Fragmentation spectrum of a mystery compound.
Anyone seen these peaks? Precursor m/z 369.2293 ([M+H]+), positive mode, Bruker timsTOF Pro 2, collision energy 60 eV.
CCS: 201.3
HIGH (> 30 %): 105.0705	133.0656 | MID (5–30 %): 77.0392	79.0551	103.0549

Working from [M+H]+: M = 369.2293 - 1.0073 = 368.2220 Da.
formula_candidates=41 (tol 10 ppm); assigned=C21H28N4O2; error=+2.2 ppm; rdbe=10
Reading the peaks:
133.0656 C9H9O+, loss of C12H20N4O
105.0705 C8H9+, loss of C13H20N4O2
103.0549 C8H7+, loss of C13H22N4O2
79.0551 C6H7+, loss of C15H22N4O2
77.0392 C6H5+, loss of C15H24N4O2; phenyl
Portions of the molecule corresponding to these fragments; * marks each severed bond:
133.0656 *C(=O)c1ccc(CC)cc1
105.0705 *c1ccc(CC)cc1
103.0549 *c1ccc(CC)cc1
79.0551 *c1ccc(*)cc1
The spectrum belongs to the C21H28N4O2 compound CCc1ccc(C(=O)N2CCN(Cc3nc(C4CCCC4)no3)CC2)cc1.
